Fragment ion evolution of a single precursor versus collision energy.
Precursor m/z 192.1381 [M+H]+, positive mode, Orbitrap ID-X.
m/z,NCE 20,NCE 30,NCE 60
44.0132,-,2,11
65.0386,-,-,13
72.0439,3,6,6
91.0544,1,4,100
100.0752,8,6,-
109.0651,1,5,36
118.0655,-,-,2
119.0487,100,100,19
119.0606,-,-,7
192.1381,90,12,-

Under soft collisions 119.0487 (C8H7O+) leads; under hard collisions 91.0544 (C7H7+) leads.
1. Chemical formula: C12H17NO
2. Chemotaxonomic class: Benzenoids > Benzene and substituted derivatives > Toluenes
3. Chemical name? Diethyltoluamide
4. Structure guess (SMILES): CCN(CC)C(=O)c1cccc(C)c1
